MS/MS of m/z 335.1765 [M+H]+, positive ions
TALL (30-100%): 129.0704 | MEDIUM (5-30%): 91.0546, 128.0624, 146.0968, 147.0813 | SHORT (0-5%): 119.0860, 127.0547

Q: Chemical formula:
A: C21H22N2O2
Q: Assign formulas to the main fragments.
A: 147.0813 C10H11O+; 146.0968 C10H12N+; 129.0704 C10H9+; 128.0624 C10H8+; 91.0546 C7H7+
Q: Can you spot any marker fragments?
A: 91.0546 = benzyl/tropylium
Q: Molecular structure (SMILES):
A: CC(NC(=O)NC1C2Cc3ccccc3C21)C1COc2ccccc21
Q: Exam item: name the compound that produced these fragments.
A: 3-{1H,1aH,6H,6aH-cyclopropa[a]inden-1-yl}-1-[1-(2,3-dihydro-1-benzofuran-3-yl)ethyl]urea
Q: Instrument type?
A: Bruker timsTOF Pro 2
Q: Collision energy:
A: 40 eV
Q: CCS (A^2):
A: 177.2
